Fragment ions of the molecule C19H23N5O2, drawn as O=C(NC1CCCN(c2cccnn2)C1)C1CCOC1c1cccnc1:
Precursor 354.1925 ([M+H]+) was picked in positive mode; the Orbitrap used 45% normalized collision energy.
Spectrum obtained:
69.0334(6) (C4H5O+);108.0555(14) (C5H6N3+);134.0712(19) (C7H8N3+);150.0913(16) (C9H12NO+);152.1070(5) (C9H14NO+);162.1026(100) (C9H12N3+);179.1292(28) (C9H15N4+);205.1085(95) (C10H13N4O+)
